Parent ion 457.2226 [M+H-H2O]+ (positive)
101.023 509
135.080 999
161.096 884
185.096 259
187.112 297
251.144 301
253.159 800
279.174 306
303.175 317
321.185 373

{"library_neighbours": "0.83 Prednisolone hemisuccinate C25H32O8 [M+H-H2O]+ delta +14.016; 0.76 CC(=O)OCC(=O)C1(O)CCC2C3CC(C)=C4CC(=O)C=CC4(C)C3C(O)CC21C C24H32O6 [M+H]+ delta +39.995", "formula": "C26H34O8", "class": "Pregnane steroids", "groups": "carboxylic acid; ester; ketone; alcohol; steroid-type tetracycle", "smiles": "CC1CC2C(C(O)CC3(C)C2CCC3(O)C(=O)COC(=O)CCC(=O)O)C2(C)C=CC(=O)C=C12", "name": "Methylprednisolone hemisuccinate", "instrument": "Orbitrap ID-X", "collision_energy": "NCE 20"}
